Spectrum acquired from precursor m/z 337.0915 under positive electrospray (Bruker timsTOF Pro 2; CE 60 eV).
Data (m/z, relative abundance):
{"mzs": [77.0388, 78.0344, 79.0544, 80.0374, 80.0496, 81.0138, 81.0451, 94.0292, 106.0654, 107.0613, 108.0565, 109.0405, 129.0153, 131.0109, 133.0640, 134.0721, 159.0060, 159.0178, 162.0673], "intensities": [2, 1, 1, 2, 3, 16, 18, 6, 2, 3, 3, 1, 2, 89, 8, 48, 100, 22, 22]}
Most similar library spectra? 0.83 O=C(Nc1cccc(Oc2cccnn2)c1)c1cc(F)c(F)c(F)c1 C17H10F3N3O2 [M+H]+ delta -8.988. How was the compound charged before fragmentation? [M+H]+. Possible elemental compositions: C15H11F3N4O2 (+2.4 ppm), C13H8N10O2 (+3.1 ppm), C17H17FO4S (+3.2 ppm), C10H22Cl2N2O6 (-3.8 ppm), C8H8F4N10O (+7.0 ppm); 99 CHNOPSFCl formulas within 10 ppm. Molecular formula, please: C15H11F3N4O2. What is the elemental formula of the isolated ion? C15H12F3N4O2+. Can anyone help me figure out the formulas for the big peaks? 159.0060 C7H2F3O+; 131.0109 C6H2F3+; 81.0451 C4H5N2+. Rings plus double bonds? 11. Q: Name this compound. 2,3,6-trifluoro-N-{2-[5-(furan-2-yl)-4H-1,2,4-triazol-3-yl]ethyl}benzamide. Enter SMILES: O=C(NCCc1nnc(-c2ccco2)[nH]1)c1c(F)ccc(F)c1F.
